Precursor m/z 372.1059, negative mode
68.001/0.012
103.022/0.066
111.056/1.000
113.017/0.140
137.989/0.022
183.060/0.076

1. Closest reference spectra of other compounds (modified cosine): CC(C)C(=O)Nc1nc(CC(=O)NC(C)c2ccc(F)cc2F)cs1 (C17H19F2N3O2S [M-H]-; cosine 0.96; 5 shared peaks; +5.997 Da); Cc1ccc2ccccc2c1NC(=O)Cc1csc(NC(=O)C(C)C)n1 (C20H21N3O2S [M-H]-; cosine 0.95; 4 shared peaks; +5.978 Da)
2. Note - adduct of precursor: [M-H]-
3. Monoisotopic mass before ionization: 373.1130
4. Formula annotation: C15H23N3O4S2
5. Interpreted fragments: 183.060 C8H11N2OS-; 113.017 C4H5N2S-; 103.022 C4H7OS-
6. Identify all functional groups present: amide; sulfone; thiazole
7. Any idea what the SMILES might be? CCN(C(=O)Cc1csc(NC(=O)C(C)C)n1)C1CCS(=O)(=O)C1
8. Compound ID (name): N-(4-{[(1,1-dioxo-1lambda6-thiolan-3-yl)(ethyl)carbamoyl]methyl}-1,3-thiazol-2-yl)-2-methylpropanamide
9. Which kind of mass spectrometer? Bruker timsTOF Pro 2
10. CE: 60 eV
11. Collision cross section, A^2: 195.8
